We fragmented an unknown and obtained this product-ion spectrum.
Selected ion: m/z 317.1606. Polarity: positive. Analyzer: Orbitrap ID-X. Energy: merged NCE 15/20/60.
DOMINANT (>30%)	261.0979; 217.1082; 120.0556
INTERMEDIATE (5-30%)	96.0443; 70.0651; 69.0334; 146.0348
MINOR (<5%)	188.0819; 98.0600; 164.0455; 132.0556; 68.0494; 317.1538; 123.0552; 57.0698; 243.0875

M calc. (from [M+H]+): 317.1606 - 1.0073 = 316.1533 Da
Tolerance 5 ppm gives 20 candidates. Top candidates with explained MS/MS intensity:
C16H20N4O3 -0.7 ppm, 100%
C11H21ClN8O +2.0 ppm, 76%
C10H21N8O2P +2.6 ppm, 96%
C9H20N10OS -2.9 ppm, 77%
C9H17FN10O2 +4.2 ppm, 97%
With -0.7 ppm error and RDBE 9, C16H20N4O3 fits the fragments better than the alternatives.
Fragment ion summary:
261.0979 C12H13N4O3+, loss of butene (C4H8)
217.1082 C11H13N4O+, loss of a Boc group, as isobutene + CO2 (C5H8O2)
120.0556 C6H6N3+, loss of C10H15NO3
96.0443 C5H6NO+, loss of C11H15N3O2
70.0651 C4H8N+, loss of C12H13N3O3; pyrrolinium (proline/pyrrolidine immonium)
This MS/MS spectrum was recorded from CC(C)(C)OC(=O)N1CCC(c2nc(-c3ccccn3)no2)C1, which has the formula C16H20N4O3.
